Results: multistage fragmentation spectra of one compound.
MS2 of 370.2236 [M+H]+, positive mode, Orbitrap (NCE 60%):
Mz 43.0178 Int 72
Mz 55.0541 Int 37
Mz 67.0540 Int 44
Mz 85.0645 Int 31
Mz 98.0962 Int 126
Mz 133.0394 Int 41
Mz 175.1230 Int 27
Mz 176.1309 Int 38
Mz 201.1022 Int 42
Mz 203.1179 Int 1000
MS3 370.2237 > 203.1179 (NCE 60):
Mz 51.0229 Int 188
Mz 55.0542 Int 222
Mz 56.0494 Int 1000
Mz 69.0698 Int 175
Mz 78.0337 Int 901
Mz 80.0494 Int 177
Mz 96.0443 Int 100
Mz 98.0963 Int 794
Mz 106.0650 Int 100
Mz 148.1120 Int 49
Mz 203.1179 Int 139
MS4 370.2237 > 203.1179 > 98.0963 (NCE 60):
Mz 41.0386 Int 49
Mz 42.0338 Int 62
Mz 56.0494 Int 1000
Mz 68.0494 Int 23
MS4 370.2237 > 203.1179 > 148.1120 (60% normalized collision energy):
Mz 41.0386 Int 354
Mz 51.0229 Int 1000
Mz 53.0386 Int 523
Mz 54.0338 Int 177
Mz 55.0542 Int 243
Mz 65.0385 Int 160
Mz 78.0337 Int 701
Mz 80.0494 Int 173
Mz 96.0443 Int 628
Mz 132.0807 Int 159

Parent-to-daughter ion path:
C20H28N5O2+ -(C8H13N3O)-> C12H15N2O+ -(C6H3NO)-> C6H12N+
C20H28N5O2+ -(C8H13N3O)-> C12H15N2O+ -(C2HNO)-> C10H14N+
Neutral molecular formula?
C20H27N5O2
Candidate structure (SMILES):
CC1CCN(c2ccc(C(=O)Nc3cnn(CC4CCCO4)c3)cn2)CC1
